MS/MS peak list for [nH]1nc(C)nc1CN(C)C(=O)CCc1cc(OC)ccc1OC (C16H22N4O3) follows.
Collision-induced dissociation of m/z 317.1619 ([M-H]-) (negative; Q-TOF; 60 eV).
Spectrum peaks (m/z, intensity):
Dominant: 95.049 [C6H7O-], 146.060, 159.033, 174.056 | Intermediate: 93.034 [C6H5O-], 121.030 [C7H5O2-], 131.037 [C6H3N4-], 144.045
